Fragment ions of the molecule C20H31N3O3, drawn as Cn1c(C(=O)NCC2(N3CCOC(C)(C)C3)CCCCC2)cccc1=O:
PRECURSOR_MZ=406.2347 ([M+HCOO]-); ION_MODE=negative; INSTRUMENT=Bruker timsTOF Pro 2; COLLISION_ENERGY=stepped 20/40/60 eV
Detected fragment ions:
360.2323	100 = C20H30N3O3-
108.0458	17 = C6H6NO-
361.2294	15
CCS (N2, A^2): 202.0
